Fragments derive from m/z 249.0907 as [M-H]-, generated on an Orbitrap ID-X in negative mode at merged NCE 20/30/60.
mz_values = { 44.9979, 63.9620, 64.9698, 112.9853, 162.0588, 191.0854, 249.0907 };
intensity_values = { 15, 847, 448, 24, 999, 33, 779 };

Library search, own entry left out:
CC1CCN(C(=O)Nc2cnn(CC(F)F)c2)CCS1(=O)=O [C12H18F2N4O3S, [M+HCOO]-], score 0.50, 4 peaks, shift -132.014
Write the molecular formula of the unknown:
C9H18N2O4S
Molecular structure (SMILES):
CC1CCCCN1S(=O)(=O)N(C)CC(=O)O
